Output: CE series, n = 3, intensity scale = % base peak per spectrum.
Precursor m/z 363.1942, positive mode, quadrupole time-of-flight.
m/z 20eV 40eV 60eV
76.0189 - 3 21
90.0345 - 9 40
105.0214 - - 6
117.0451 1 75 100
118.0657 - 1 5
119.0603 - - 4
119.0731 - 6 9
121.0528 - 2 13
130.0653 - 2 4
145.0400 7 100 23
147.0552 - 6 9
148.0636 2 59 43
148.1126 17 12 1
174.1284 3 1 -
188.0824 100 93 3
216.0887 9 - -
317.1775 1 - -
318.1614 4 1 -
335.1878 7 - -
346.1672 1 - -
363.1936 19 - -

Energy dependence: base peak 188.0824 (C10H10N3O+) at low CE -> 117.0451 (C7H5N2+) at high CE.
Question: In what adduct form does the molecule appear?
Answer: [M+H]+
Question: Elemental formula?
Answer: C20H22N6O
Question: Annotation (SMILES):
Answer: CCc1ccc(C2CNCCN2C(=O)c2cncc(-n3ccnn3)c2)cc1
